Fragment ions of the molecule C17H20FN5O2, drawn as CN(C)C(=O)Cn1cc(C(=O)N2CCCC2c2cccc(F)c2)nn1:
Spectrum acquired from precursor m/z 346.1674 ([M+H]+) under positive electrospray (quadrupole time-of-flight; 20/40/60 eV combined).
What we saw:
dominant (> 30 %):
153.066, 86.061 [C4H8NO+], 249.104, 245.109
intermediate (5–30 %):
149.077 [C10H10F+], 109.045 [C7H6F+], 166.103 [C10H13FN+], 205.114, 148.057 [C9H7FN+], 346.168 [C17H21FN5O2+], 125.072, 216.083, 121.046 [C8H6F+], 188.087
